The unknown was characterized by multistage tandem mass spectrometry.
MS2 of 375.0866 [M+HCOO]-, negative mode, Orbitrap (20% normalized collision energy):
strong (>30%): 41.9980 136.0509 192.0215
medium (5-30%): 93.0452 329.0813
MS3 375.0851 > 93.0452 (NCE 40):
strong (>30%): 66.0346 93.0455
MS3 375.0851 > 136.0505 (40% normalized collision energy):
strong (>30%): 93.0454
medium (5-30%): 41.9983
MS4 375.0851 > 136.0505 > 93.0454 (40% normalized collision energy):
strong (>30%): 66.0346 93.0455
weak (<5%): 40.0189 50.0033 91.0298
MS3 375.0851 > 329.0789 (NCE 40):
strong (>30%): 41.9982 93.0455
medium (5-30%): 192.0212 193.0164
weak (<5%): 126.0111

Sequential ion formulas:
C17H16ClN4O4- -(C12H11ClN2O4)-> C5H5N2-
C17H16ClN4O4- -(CH2O2)-> C16H14ClN4O2-
1. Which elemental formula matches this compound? C16H15ClN4O2
2. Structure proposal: O=C(Nc1cccnc1)NC1CC(=O)N(c2ccc(Cl)cc2)C1
